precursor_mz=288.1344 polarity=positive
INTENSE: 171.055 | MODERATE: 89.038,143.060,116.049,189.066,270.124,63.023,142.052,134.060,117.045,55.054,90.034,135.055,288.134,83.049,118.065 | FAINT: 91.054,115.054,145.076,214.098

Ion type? [M+H]+
Neutral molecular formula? C15H17N3O3
Determine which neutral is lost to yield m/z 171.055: C5H11NO2
Report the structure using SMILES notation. CC(NC(=O)c1ccc(-n2cccn2)cc1)C(C)C(=O)O
Instrument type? Orbitrap ID-X, MSn scans merged into one pseudo-MS2
Energy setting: merged NCE 15/20/40/60
